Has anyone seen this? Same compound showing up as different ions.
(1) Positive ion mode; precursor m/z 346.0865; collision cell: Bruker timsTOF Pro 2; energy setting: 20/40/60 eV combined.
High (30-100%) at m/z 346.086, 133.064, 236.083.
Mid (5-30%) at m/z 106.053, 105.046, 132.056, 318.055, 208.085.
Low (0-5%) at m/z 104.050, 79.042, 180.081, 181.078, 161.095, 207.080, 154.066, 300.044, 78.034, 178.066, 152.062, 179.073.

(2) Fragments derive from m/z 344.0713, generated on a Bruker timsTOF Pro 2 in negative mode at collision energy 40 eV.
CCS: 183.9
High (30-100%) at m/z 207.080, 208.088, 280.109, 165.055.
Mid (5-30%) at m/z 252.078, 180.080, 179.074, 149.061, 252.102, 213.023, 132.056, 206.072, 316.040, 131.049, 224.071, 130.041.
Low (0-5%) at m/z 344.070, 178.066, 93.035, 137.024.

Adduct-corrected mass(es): 345.0792 from 346.0865 as [M+H]+; 345.0786 from 344.0713 as [M-H]-.
1. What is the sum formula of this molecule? C16H15N3O4S
2. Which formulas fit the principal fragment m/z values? from the [M+H]+ precursor, 318.055 C14H12N3O4S+, 133.064 C9H9O+, 132.056 C7H6N3+
3. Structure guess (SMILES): CCOC(=O)c1ccc(S(=O)(=O)Nc2ccc3cn[nH]c3c2)cc1
